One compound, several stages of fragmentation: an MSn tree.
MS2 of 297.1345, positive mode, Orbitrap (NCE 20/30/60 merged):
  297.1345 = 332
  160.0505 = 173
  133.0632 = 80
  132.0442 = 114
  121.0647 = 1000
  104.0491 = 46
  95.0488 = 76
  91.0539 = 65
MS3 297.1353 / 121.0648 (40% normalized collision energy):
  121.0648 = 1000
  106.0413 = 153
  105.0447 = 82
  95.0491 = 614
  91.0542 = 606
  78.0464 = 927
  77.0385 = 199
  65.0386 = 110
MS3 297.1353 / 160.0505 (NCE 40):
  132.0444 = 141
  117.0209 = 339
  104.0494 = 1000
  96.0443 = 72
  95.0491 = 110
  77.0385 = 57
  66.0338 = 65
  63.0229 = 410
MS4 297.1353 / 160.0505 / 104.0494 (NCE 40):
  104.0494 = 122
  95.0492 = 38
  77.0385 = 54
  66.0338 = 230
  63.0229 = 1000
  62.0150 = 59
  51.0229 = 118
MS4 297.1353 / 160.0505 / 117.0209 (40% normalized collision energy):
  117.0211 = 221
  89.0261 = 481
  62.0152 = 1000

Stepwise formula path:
C16H17N4O2+, minus C8H8N4O gives C8H9O+
C16H17N4O2+, minus C8H11NO gives C8H6N3O+, minus CN2O gives C7H6N+
C16H17N4O2+, minus C8H11NO gives C8H6N3O+, minus CH3N2 gives C7H3NO+
Adduct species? [M+H]+. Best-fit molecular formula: C16H16N4O2. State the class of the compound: Organoheterocyclic compounds > Benzotriazoles. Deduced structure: COc1ccc(CNC(=O)c2ccc3c(c2)nnn3C)cc1. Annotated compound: N-[(4-METHOXYPHENYL)METHYL]-1-METHYL-1H-1,2,3-BENZOTRIAZOLE-5-CARBOXAMIDE.
